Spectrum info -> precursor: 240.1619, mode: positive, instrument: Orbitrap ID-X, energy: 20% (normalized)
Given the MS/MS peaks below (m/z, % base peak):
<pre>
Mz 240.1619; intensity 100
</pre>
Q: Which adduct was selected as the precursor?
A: [M]+
Q: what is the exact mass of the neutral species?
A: 240.1626
Q: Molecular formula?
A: C16H20N2
Q: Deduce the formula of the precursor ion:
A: C16H20N2+
